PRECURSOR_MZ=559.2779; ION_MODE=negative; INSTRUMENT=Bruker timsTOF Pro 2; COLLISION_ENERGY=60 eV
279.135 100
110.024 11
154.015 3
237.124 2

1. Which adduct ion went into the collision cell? [2M-H]-
2. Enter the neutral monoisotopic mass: 280.1423
3. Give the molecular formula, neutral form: C14H20N2O4
4. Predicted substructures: amide, pyridine, morpholine
5. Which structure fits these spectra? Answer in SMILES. CC(C)CC1COCCN1C(=O)c1cc(O)cc(O)n1
